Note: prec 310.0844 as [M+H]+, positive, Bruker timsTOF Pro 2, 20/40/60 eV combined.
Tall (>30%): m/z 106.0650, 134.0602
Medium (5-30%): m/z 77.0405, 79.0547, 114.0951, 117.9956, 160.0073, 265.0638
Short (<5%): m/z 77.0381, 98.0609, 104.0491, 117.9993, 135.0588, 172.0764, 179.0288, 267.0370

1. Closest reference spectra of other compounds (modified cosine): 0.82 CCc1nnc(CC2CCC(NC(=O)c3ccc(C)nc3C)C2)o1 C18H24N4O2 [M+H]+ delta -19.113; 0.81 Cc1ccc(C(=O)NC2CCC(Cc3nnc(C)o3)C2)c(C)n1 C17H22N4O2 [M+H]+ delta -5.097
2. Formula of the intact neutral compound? C13H15N3O4S
3. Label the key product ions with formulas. 265.0638 C12H13N2O3S+; 134.0602 C8H8NO+; 106.0650 C7H8N+
4. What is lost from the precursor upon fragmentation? CH3NO (formamide (or NH3 + CO)) to 265.0638
5. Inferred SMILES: Cc1noc(C)c1S(=O)(=O)NC(C(N)=O)c1ccccc1
6. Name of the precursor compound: 2-(3,5-dimethyl-1,2-oxazole-4-sulfonamido)-2-phenylacetamide
